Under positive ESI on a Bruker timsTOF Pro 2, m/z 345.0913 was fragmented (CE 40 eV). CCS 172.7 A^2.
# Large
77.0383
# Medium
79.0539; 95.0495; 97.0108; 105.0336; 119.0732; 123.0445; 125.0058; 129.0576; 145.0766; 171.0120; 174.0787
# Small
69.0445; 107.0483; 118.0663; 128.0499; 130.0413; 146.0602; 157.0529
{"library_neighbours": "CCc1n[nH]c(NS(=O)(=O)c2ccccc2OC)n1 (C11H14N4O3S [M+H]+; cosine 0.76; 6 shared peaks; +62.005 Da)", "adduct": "[M+H]+", "neutral_mass": "344.0831", "formula": "C17H16N2O4S", "precursor_ion": "C17H17N2O4S+", "diagnostic_ions": "77.0383 = phenyl", "smiles": "COc1ccccc1S(=O)(=O)Nc1c(C)noc1-c1ccccc1"}
